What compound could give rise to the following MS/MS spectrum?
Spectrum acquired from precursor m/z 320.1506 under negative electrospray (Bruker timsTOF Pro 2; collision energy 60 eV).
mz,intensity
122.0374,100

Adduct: [M-H]-
Formula: C17H23NO5
Groups: carboxylic acid, amide, methoxy, benzene ring, piperidine
Smiles: COc1cc(C)ccc1OCCC(=O)N1CCCC(C(=O)O)C1
